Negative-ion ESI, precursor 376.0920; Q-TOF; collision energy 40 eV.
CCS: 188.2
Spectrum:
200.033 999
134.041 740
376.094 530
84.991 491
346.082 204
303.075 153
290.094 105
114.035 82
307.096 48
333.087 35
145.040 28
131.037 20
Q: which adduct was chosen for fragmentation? [M-H]-. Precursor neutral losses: CH2O (formaldehyde) to 346.082, CHNO (isocyanic acid) to 333.087. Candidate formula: C18H14F3N3O3. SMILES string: O=C(Nc1cnc2c(c1)COCC2)c1cc2c(OC(F)(F)F)cccc2[nH]1.
